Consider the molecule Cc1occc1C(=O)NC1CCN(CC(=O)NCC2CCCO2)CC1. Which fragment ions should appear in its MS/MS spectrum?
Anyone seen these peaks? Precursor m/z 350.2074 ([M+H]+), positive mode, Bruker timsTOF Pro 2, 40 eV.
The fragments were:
**over 30%** 109.029 [C6H5O2+] 178.087 [C10H12NO2+]
**5 to 30%** 96.081 [C6H10N+] 114.091 [C6H12NO+] 221.129 [C12H17N2O2+]
**up to 5%** 192.103 [C11H14NO2+]
Ion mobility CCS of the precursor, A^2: 192.2
